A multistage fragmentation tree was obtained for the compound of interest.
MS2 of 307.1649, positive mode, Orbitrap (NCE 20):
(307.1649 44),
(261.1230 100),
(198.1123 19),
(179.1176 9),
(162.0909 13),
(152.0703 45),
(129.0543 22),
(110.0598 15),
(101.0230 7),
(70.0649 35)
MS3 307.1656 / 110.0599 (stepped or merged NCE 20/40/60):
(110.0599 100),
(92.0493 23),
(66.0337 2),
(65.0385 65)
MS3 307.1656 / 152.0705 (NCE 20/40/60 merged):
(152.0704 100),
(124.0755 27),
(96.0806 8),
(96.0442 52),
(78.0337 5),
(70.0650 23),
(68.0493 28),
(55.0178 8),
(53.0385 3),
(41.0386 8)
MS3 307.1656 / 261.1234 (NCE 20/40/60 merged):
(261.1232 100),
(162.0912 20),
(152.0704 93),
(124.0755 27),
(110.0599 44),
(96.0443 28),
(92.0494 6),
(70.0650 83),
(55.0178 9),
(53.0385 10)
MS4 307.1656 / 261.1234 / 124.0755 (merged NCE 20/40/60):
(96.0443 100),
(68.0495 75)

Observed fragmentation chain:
C16H23N2O4+, minus C10H15NO3 gives C6H8NO+
C16H23N2O4+, minus C8H13NO2 gives C8H10NO2+
C16H23N2O4+, minus C2H6O gives C14H17N2O3+, minus C7H7NO2 gives C7H10NO+
Ion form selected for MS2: [M+H]+
Give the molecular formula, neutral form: C16H22N2O4
Proposed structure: CCOC(=O)CCC(=O)N1CCC(Oc2ccc(C)cn2)C1
